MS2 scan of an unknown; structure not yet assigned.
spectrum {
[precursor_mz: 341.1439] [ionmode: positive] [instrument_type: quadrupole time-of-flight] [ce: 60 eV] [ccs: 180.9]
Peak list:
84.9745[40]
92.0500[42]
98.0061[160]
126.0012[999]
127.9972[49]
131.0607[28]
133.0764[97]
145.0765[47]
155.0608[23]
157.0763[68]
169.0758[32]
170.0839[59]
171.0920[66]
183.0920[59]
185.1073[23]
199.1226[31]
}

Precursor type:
[M+H]+
Peak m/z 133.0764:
C8H9N2+
What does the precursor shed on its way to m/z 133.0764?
C10H12N2OS
Neutral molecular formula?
C18H20N4OS
Total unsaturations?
11
Give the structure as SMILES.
Cc1nc(C(=O)N2CCCCC2c2nc3ccccc3n2C)cs1
Chemical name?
1-methyl-2-[1-(2-methyl-1,3-thiazole-4-carbonyl)piperidin-2-yl]-1H-1,3-benzodiazole
